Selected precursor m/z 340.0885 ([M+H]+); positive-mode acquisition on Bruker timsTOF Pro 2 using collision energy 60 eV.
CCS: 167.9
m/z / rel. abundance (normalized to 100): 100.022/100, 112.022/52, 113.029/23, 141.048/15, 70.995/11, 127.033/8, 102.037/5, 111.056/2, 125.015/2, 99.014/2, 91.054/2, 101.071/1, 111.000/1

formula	C15H18ClN3O2S
smiles	Cc1ncc(CN(C)C(=O)NCCOc2ccc(Cl)cc2)s1
